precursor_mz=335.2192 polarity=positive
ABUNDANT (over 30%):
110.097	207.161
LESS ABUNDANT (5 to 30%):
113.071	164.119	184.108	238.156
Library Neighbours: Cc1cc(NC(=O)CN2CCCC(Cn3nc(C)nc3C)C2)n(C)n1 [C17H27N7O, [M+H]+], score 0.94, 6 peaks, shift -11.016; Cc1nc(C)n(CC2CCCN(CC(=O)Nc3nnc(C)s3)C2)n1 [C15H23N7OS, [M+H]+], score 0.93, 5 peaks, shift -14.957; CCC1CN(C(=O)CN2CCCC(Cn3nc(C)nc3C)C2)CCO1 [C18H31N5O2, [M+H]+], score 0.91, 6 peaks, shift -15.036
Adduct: [M+H]+
Neutral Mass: 334.2117
Formula: C16H26N6O2
Fragments: 238.156 C12H20N3O2+; 207.161 C11H19N4+; 184.108 C8H14N3O2+; 164.119 C9H14N3+; 113.071 C5H9N2O+; 110.097 C7H12N+
Smiles: COCCc1noc(CN2CCCC(Cn3nc(C)nc3C)C2)n1
Name: 3-[(3,5-dimethyl-1H-1,2,4-triazol-1-yl)methyl]-1-{[3-(2-methoxyethyl)-1,2,4-oxadiazol-5-yl]methyl}piperidine
Instrument: Bruker timsTOF Pro 2
Collision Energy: 40 eV
Ccs: 167.6
